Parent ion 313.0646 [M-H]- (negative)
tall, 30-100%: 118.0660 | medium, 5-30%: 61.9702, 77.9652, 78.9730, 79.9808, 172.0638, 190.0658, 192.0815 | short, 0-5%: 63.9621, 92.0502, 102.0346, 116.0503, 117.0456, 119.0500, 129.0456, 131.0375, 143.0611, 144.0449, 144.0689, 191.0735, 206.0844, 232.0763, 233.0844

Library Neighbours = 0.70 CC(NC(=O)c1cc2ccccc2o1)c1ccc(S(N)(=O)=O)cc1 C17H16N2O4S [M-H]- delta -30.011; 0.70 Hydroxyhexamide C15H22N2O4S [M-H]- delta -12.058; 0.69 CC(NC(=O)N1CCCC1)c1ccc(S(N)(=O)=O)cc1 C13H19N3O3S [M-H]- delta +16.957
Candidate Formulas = C14H16FO5P (-0.2 ppm), C17H7FN6 (+0.8 ppm), C16H14N2O3S (-2.0 ppm), C9H17ClFN4O3P (+2.5 ppm), C8H16ClFN6O2S (-2.9 ppm); 36 CHNOPSFCl formulas within 5 ppm
Formula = C16H14N2O3S
Class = Benzenoids > Benzene and substituted derivatives > Benzenesulfonamides
Name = Valdecoxib
Smiles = Cc1onc(-c2ccccc2)c1-c1ccc(S(N)(=O)=O)cc1
Instrument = Orbitrap ID-X
Collision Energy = NCE 60%
